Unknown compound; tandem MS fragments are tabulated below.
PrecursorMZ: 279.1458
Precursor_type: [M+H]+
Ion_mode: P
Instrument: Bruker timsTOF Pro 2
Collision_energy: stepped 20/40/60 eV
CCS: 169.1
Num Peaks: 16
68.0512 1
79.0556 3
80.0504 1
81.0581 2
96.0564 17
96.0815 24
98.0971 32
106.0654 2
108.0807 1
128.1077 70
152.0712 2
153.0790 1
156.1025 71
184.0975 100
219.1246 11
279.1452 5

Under [M+H]+, neutral M equals 279.1458 - 1.0073 = 278.1385 Da.
Note: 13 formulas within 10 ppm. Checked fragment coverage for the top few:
C10H19FN4O4 -1.8 ppm, 99%
C13H18N4O3 +2.3 ppm, 100%
C11H23N2O4P -3.7 ppm, 99%
C8H19ClN8O +5.4 ppm, 99%
Of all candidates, C13H18N4O3 explains the product ions best (+2.3 ppm, RDBE 7).
Reading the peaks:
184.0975 C9H14NO3+, loss of C4H5N3
156.1025 C8H14NO2+, loss of C5H5N3O
128.1077 C7H14NO+, loss of C6H5N3O2
98.0971 C6H12N+, loss of C7H7N3O3
96.0815 C6H10N+, loss of C7H9N3O3
Substructure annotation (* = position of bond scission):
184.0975 *C(=O)CN1CCCCC(OC)C1=O
156.1025 *CN1CCCCC(OC)C1=O
Taken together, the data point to 2-(3-methoxy-2-oxoazepan-1-yl)-N-(pyrimidin-5-yl)acetamide (C13H18N4O3; COC1CCCCN(CC(=O)Nc2cncnc2)C1=O).
